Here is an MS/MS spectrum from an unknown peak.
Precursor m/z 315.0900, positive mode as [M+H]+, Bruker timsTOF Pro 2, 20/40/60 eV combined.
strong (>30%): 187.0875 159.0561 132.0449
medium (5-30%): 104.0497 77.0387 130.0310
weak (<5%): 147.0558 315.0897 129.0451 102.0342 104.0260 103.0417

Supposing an [M+H]+ ion, M works out to 315.0900 - 1.0073 = 314.0827 Da.
63 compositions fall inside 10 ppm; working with C17H15ClN2O2 (+1.6 ppm; RDBE 11).
Interpretation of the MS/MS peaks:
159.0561 C9H7N2O+, loss of C8H9ClO
147.0558 C8H7N2O+, loss of C9H9ClO
129.0451 C8H5N2+, loss of C9H11ClO2
77.0387 C6H5+, loss of C11H11ClN2O2; phenyl
Spectrum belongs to 2-[3-(4-chlorophenoxy)propyl]-1,2-dihydrophthalazin-1-one (C17H15ClN2O2); structure given as O=c1c2ccccc2cnn1CCCOc1ccc(Cl)cc1.
